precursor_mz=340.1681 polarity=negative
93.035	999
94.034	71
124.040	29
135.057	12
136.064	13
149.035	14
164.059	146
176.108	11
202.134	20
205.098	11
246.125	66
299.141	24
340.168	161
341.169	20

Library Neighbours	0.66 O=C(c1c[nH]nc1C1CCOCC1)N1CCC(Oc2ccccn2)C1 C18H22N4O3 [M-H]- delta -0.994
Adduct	[M-H]-
Neutral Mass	341.1739
Candidate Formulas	C16H24FN3O4 (+0.9 ppm), C19H23N3O3 (+4.2 ppm), C15H27F3NO2P (+6.5 ppm); 40 CHNOPSFCl formulas within 10 ppm
Formula	C19H23N3O3
Precursor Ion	C19H22N3O3-
Groups	urea; benzene ring; piperidine
Smiles	Cc1noc(C2CC2)c1NC(=O)N1CCC(Oc2ccccc2)CC1
Instrument	Bruker timsTOF Pro 2
Collision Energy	20/40/60 eV combined
Ccs	192.1
